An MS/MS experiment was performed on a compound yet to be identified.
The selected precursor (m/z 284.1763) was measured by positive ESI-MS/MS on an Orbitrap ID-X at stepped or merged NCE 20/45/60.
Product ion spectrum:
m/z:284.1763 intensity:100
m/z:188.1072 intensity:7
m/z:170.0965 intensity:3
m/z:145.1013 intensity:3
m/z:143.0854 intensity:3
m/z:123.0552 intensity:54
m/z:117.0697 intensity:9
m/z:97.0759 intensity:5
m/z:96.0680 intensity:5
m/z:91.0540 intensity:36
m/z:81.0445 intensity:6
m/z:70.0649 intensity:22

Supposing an [M+H]+ ion, M works out to 284.1763 - 1.0073 = 283.1690 Da.
There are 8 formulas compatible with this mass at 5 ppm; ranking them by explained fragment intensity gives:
C17H21N3O +2.0 ppm, 100%
C14H22FN3O2 -2.1 ppm, 92%
C15H26NO2P -3.9 ppm, 46%
C16H26ClNO -4.5 ppm, 38%
C7H19F2N9O +3.4 ppm, 37%
Highest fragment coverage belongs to C17H21N3O, which deviates by +2.0 ppm and has RDBE 9.
Taking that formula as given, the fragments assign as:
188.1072 C12H14NO+, loss of C5H8N2
123.0552 C6H7N2O+, loss of C11H15N
117.0697 C9H9+, loss of C8H13N3O
97.0759 C5H9N2+, loss of C12H13NO
91.0540 C7H7+, loss of C10H15N3O; benzyl/tropylium
81.0445 C4H5N2+, loss of C13H17NO
70.0649 C4H8N+, loss of C13H14N2O; pyrrolinium (proline/pyrrolidine immonium)
Match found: C17H21N3O / C(c1ccccc1)C1CCCN1C(=O)c1cc(C)nn1C
